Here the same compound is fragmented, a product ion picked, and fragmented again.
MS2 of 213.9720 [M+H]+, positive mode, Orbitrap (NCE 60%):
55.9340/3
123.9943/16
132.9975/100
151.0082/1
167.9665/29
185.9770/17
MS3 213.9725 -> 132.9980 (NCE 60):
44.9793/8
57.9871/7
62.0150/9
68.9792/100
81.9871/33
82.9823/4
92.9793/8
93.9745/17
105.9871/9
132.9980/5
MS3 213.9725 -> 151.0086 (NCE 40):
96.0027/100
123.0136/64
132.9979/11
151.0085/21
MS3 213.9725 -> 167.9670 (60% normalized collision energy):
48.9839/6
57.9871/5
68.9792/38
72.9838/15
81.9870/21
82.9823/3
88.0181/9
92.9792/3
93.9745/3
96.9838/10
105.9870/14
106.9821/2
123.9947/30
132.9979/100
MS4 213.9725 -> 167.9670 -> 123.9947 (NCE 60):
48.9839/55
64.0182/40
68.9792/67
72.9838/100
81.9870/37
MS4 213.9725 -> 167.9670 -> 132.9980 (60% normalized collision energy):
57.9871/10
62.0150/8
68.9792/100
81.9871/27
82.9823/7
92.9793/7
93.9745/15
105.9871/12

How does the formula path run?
C8H5ClNO2S+ -(CH2ClO2)-> C7H3NS+
C8H5ClNO2S+ -(CClO)-> C7H5NOS+
C8H5ClNO2S+ -(CH2O2)-> C7H3ClNS+ -(CS)-> C6H3ClN+
C8H5ClNO2S+ -(CH2O2)-> C7H3ClNS+ -(Cl)-> C7H3NS+
- Provide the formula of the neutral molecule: C8H4ClNO2S
- Proposed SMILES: s1c(C(=O)O)nc2cc(Cl)ccc12
